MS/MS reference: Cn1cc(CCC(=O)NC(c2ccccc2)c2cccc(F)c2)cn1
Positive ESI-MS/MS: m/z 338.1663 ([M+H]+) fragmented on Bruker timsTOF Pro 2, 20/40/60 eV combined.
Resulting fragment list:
185.0769 100 C13H10F+
165.0707 97 C10H10FO+
338.1669 37 C20H21FN3O+
183.0612 22 C13H8F+
170.0536 8
152.0627 2
